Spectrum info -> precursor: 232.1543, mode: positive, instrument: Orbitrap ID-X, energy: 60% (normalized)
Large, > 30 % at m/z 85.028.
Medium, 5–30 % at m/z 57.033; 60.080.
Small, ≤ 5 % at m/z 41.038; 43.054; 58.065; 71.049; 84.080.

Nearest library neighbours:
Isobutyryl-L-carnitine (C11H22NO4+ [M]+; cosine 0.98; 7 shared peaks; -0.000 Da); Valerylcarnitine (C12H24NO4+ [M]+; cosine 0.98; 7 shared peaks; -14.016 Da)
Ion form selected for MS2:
[M]+
Which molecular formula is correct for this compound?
C11H22NO4+
Interpreted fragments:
85.028 C4H5O2+, 60.080 C3H10N+, 57.033 C3H5O+
Likely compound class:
Fatty Acyls / Fatty acid esters
Present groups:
carboxylic acid, ester, quaternary ammonium
Give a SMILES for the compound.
CCCC(=O)OC(CC(=O)O)C[N+](C)(C)C
Name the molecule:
O-Butanoylcarnitine
Which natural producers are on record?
Homo sapiens, Caenorhabditis elegans
